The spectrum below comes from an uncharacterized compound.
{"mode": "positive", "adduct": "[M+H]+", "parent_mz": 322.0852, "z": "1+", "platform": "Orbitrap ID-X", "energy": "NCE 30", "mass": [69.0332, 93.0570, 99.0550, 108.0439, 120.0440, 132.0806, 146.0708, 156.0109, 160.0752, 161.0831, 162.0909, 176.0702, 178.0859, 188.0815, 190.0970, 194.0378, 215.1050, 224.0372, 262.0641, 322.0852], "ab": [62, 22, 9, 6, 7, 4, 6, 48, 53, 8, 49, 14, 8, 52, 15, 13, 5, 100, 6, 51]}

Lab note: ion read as [M+H]+, so M = 322.0852 - 1.0073 = 321.0779 Da.
Even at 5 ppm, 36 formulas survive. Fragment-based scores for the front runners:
C14H15N3O4S -1.3 ppm, 100%
C9H16ClN7O2S +1.4 ppm, 100%
C13H13FN5O2P -3.6 ppm, 97%
Tie-break: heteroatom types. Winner C14H15N3O4S (-1.3 ppm, RDBE 9); runner-up C9H16ClN7O2S needs more element kinds.
Consistent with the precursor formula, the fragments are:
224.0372 C10H10NO3S+, loss of C4H6N2O
162.0909 C10H12NO+, loss of C4H4N2O3S
160.0752 C10H10NO+, loss of C4H6N2O3S
156.0109 C6H6NO2S+, loss of C8H10N2O2
69.0332 C4H5O+, loss of C10H11N3O3S
Rough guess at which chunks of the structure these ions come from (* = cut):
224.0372 *S(=O)(=O)c1ccc(NC(=O)C2CC2)cc1
162.0909 *c1ccc(NC(=O)C2CC2)cc1
160.0752 *c1ccc(NC(=O)C2CC2)cc1
69.0332 *C(=O)C1CC1
The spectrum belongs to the C14H15N3O4S compound Cc1cc(NS(=O)(=O)c2ccc(NC(=O)C3CC3)cc2)no1.
